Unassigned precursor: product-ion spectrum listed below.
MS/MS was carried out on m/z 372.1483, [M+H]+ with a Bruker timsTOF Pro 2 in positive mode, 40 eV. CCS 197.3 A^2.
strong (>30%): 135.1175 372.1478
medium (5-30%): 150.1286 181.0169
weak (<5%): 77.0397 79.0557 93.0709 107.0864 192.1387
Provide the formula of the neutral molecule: C20H22ClN3O2. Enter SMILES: C(=O)(Cn1cnc2ccc(Cl)cc2c1=O)NC12CC3CC(CC(C3)C1)C2.
